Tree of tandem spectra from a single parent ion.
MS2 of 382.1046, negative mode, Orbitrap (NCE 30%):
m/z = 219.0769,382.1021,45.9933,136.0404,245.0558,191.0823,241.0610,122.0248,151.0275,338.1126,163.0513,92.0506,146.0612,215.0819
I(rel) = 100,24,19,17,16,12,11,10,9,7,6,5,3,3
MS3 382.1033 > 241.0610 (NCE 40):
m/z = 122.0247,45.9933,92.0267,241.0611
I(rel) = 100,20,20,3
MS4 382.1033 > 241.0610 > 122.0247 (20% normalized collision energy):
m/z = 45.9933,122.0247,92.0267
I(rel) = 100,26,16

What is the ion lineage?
C19H16N3O6- -(C6H7NO3)-> C13H9N2O3- -(C7H5NO)-> C6H4NO2-
{"adduct": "[M-H]-", "formula": "C19H17N3O6", "class": "Benzenoids > Benzene and substituted derivatives > Benzoic acids and derivatives", "name": "2-[[1-(4-nitrobenzoyl)pyrrolidine-2-carbonyl]amino]benzoic acid", "smiles": "O=C(O)c1ccccc1NC(=O)C1CCCN1C(=O)c1ccc([N+](=O)[O-])cc1"}
